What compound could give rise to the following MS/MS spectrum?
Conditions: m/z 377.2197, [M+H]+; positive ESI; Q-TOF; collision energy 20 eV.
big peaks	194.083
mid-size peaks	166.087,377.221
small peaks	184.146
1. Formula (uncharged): C19H28N4O4
2. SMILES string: Cc1ccn(CC(C)(O)C(=O)N2CCC(N3CCCNC3=O)CC2)c(=O)c1
